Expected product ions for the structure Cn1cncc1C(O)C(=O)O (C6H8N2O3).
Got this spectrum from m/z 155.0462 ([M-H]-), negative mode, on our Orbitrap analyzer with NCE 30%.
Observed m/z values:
# 30-100%
109.0402 155.0455
# 5-30%
67.0297 72.9926 81.0453
